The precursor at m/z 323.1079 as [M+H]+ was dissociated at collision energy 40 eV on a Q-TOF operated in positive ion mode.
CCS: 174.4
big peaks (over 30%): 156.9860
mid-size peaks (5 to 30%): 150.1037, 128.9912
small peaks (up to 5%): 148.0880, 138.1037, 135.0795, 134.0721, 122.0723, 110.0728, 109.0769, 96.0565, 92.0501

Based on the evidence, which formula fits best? C15H16ClFN4O
SMILES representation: c1(C(=O)N2CCCCC2c2n[nH]c(C)n2)cc(Cl)ccc1F
